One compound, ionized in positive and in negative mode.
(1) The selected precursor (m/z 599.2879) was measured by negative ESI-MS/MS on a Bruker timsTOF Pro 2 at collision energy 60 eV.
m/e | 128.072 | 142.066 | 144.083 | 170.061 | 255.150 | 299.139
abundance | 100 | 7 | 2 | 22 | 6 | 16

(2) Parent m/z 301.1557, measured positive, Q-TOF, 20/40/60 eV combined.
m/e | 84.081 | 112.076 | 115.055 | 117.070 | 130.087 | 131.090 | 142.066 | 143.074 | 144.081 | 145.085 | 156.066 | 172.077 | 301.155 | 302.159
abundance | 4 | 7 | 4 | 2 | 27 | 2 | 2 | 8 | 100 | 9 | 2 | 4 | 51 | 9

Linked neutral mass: 300.1476 from 599.2879 as [2M-H]-; 300.1484 from 301.1557 as [M+H]+
1. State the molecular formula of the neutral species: C17H20N2O3
2. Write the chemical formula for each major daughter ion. from the [2M-H]- precursor, 299.139 C17H19N2O3-; 255.150 C16H19N2O-; 170.061 C11H8NO-; 142.066 C10H8N-; 128.072 C6H10NO2-
3. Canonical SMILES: Cc1cccc2[nH]cc(CC(=O)N3CCC(C(=O)O)CC3)c12
